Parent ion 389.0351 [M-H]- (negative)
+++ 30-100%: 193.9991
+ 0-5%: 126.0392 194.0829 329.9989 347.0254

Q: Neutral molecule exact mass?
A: 390.0417
Q: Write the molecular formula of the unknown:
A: C16H14ClF3N2O2S
Q: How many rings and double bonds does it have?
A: 9
Q: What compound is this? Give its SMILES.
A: CC(=O)NC(CC(=O)Nc1ccc(Cl)c(C(F)(F)F)c1)c1cccs1
Q: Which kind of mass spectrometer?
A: Bruker timsTOF Pro 2
Q: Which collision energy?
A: 40 eV
Q: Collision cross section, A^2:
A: 184.2
